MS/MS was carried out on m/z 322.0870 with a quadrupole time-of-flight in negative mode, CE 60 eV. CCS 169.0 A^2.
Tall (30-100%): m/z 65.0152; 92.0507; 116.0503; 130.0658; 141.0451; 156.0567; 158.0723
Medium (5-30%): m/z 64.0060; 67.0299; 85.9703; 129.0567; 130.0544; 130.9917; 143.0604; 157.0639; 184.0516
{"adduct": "[M-H]-", "formula": "C14H17N3O4S", "name": "2-(N-butyl-1H-pyrazole-4-sulfonamido)benzoic acid", "smiles": "CCCCN(c1ccccc1C(=O)O)S(=O)(=O)c1cn[nH]c1"}
